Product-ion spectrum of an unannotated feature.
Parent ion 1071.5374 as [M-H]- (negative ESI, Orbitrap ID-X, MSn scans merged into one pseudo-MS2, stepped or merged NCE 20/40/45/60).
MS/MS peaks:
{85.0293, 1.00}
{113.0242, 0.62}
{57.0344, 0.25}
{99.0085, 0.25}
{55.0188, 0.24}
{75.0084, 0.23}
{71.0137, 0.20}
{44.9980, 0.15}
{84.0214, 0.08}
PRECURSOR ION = C53H83O22-
DIAGNOSTIC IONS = 113.0242 = hexuronic-acid or hexose ring fragment
FORMULA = C53H84O22
CLASS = Lipids and lipid-like molecules > Prenol lipids > Terpene glycosides
SMILES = CC1OC(OC2C(O)COC(OC3C(OC4CCC5(C)C(CCC6(C)C5CC=C5C7CC(C)(C)CCC7(C(=O)OC7OC(CO)C(O)C(O)C7O)CCC56C)C4(C)C)OC(C(=O)O)C(O)C3O)C2O)C(O)C(O)C1O
